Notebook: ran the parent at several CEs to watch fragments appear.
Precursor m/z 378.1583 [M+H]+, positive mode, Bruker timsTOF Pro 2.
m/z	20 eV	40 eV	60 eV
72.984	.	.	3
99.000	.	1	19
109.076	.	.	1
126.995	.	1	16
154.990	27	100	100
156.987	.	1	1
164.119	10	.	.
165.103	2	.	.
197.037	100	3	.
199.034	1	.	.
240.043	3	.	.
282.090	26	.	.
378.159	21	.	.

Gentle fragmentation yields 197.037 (C10H10ClO2+) as the main ion, while stronger fragmentation makes 154.990 (C7H4ClO2+) the main ion.
{"fragments": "282.090 C14H17ClNO3+; 197.037 C10H10ClO2+; 154.990 C7H4ClO2+; 126.995 C6H4ClO+; 99.000 C5H4Cl+", "formula": "C19H24ClN3O3", "smiles": "Cc1nn(C)cc1C1OCCC1NC(=O)c1ccc(OC(C)C)cc1Cl"}
